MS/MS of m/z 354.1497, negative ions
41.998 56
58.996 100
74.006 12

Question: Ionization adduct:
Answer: [M-H]-
Question: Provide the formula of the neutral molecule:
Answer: C16H25N3O4S
Question: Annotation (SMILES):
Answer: O=C(N1CCCC1)N1CCC(C(=O)NC2CSC(C(=O)O)C2)CC1
Question: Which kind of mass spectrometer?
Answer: Orbitrap ID-X
Question: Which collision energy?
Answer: 60% (normalized)
